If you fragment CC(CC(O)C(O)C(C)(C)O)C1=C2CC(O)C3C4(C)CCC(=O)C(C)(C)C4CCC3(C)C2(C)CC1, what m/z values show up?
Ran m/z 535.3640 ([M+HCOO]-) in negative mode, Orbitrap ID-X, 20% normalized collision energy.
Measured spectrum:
44.9976 74
471.3478 6 C30H47O4-
489.3571 7 C30H49O5-
535.3641 100
